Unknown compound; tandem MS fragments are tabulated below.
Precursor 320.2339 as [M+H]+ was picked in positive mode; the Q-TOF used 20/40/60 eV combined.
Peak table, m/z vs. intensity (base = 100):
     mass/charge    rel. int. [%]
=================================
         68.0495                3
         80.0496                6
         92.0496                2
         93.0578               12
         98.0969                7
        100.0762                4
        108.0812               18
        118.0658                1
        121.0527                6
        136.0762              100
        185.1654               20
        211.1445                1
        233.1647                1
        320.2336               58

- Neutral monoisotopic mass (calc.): 319.2260
- What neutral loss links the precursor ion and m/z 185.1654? C8H9NO
- Peaks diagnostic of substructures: 100.0762 = methylene-morpholinium
- Chemical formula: C18H29N3O2
- Tentative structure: N1(CC2CCCN(C(=O)c3cc[nH]c3C(C)C)C2)CCOCC1
